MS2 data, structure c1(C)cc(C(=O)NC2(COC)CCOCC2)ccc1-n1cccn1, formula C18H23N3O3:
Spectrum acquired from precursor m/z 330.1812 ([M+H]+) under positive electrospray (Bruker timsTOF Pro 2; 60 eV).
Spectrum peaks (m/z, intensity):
major, >30% | 89.039 [C7H5+]	130.066	156.069 [C10H8N2+]	157.077 [C10H9N2+]	185.072 [C11H9N2O+]
moderate, 5-30% | 77.039 [C6H5+]	97.065 [C6H9O+]	103.055 [C8H7+]	104.050 [C7H6N+]	117.058 [C8H7N+]	128.063	129.057	132.081	142.053 [C9H6N2+]	155.061 [C10H7N2+]	159.092 [C10H11N2+]
CCS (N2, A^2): 182.5
